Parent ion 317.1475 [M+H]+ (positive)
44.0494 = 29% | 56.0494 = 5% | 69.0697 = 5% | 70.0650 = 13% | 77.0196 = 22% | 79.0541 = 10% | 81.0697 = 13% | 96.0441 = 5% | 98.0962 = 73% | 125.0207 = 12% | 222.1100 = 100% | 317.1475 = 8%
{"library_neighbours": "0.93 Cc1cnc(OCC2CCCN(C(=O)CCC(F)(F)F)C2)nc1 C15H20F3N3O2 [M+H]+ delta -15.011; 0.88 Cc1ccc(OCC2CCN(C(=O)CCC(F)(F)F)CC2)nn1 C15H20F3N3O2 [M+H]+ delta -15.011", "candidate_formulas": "C8H19F3N8S (-1.0 ppm), C17H23ClF2O (-1.0 ppm), C15H19F3N2O2 (+1.1 ppm), C7H22Cl2N10 (-1.2 ppm), C9H24N4O6S (-4.5 ppm); 23 CHNOPSFCl formulas within 5 ppm", "formula": "C15H19F3N2O2", "smiles": "C(=O)(CCC(F)(F)F)N1CCCC(COc2ccncc2)C1", "instrument": "Orbitrap ID-X, MSn scans merged into one pseudo-MS2", "collision_energy": "NCE 20/30/40/60 merged"}
